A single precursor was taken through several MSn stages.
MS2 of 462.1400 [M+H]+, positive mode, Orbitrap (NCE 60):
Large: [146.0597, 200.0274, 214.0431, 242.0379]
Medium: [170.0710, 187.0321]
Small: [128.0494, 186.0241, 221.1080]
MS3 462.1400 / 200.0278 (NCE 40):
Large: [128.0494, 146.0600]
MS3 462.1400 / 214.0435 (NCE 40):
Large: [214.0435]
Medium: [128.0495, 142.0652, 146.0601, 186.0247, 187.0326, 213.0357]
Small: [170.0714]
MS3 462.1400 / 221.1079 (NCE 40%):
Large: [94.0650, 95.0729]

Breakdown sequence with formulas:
C24H21FN5O2S+, minus C14H15FN2O2 gives C10H6N3S+
C24H21FN5O2S+, minus C13H13FN2O2 gives C11H8N3S+
{"formula": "C24H20FN5O2S", "smiles": "O=C(CSc1nnc2ccc3ccccc3n12)N1CCC(c2noc3ccc(F)cc23)CC1"}
